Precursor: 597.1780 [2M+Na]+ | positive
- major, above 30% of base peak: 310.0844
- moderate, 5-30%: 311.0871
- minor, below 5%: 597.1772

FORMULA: C11H17N3O4S
INSTRUMENT: Bruker timsTOF Pro 2
COLLISION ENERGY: 20 eV
CCS: 280.3
